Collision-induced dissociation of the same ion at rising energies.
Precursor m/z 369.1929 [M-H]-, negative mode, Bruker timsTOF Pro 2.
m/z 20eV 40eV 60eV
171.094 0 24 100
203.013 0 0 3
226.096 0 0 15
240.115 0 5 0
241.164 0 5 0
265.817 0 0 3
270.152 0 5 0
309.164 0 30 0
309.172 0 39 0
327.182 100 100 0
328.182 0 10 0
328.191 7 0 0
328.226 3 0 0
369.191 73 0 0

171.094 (C11H11N2-) becomes the base peak at high energy, while 327.182 (C18H23N4O2-) holds that role at low energy.
1. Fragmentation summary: 327.182 C18H23N4O2-, 309.172 C18H21N4O-, 171.094 C11H11N2-
2. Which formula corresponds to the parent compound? C20H26N4O3
3. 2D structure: n1(-c2ccc(C(C)NC(=O)C3CC(O)CN3C(C)=O)cc2)nc(C)cc1C
